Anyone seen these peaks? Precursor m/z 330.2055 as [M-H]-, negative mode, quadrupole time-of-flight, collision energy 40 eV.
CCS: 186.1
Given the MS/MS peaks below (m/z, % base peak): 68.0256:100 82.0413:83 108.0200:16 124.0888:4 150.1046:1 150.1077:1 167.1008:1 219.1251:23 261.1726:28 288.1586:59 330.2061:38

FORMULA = C16H25N7O
SMILES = CC(C)n1nccc1NC(=O)CN1CCCC(Cn2cncn2)C1
